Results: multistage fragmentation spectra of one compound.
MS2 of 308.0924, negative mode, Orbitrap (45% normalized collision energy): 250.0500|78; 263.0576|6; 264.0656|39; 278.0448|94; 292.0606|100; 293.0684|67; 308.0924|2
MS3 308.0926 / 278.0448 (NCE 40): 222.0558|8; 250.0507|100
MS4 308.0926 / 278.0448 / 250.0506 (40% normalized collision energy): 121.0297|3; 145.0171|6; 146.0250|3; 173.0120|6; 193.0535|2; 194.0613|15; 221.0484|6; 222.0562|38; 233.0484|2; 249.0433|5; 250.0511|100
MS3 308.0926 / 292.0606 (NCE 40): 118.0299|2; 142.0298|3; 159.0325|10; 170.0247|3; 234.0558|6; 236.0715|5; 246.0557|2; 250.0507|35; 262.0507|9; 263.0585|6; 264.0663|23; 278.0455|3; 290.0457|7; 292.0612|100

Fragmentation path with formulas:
C18H14NO4-, minus C2H6 gives C16H8NO4-, minus CO gives C15H8NO3-
C18H14NO4-, minus CH4 gives C17H10NO4-
Adduct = [M-H]-
Formula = C18H15NO4
Smiles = COc1cc2[nH]cc(C(=O)c3ccccc3)c(=O)c2cc1OC
